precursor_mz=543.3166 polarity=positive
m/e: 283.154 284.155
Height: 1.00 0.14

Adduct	[2M+Na]+
Formula	C14H20N4O
Rdbe	7
Instrument	Bruker timsTOF Pro 2
Collision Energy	20 eV
Ccs	231.7
